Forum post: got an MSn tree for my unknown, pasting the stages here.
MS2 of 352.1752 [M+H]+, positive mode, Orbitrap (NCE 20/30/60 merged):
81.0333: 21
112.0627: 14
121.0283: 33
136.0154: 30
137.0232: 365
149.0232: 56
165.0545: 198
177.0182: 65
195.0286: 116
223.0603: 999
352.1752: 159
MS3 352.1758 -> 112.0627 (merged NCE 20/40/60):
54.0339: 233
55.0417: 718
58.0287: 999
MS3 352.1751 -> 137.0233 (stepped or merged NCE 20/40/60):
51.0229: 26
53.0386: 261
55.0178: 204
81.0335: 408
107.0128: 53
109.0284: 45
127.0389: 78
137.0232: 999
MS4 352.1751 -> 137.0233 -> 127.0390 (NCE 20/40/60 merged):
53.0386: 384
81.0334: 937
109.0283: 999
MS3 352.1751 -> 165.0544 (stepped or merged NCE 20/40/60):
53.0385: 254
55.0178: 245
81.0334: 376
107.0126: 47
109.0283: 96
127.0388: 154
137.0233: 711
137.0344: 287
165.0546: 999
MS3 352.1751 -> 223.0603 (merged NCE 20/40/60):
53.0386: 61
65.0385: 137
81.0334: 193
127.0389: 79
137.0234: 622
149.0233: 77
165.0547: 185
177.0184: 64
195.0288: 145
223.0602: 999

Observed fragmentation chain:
C18H26NO6+ -(C11H21NO3)-> C7H5O3+
C18H26NO6+ -(C9H17NO3)-> C9H9O3+
C18H26NO6+ -(C7H15NO)-> C11H11O5+
Question: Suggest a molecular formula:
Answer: C18H25NO6
Question: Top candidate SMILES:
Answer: CCOc1cc(C(=O)N(C)CC2CCCCO2)ccc1OCC(=O)O
